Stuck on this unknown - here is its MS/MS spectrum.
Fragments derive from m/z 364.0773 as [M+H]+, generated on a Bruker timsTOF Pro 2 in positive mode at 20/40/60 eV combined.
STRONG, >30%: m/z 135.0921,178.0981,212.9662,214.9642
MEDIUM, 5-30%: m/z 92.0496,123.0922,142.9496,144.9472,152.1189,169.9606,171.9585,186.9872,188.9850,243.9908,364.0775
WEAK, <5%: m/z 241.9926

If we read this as [M+H]+, the neutral should be 364.0773 - 1.0073 = 363.0700 Da.
Allowing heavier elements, C15H18BrN5O fits at +1.5 ppm (RDBE 9).
Taking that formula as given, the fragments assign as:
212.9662 C7H6BrN2O+, loss of C8H13N3
186.9872 C6H8BrN2+, loss of C9H11N3O
178.0981 C9H12N3O+, loss of C6H7BrN2
135.0921 C8H11N2+, loss of C7H8BrN3O
92.0496 C6H6N+, loss of C9H13BrN4O
Match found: C15H18BrN5O / Cc1nc(NC(=O)NCc2cccnc2N(C)C)ccc1Br
